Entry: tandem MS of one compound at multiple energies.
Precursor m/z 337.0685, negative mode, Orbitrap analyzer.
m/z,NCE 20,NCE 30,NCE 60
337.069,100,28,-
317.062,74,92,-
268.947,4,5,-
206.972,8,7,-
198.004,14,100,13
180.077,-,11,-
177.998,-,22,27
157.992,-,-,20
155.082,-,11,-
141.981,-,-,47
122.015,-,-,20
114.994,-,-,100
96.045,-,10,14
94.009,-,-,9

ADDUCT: [M-H]-
FRAGMENTS: 317.062 C12H12ClF2N4O2-, 198.004 C5H4ClF3N3-, 177.998 C5H3ClF2N3-, 155.082 C7H11N2O2-, 141.981 C4HClN3O-, 96.045 C5H6NO-
FORMULA: C12H14ClF3N4O2
SMILES: O=C(CC1CCCC(=O)N1)Nc1nn(CC(F)(F)F)cc1Cl
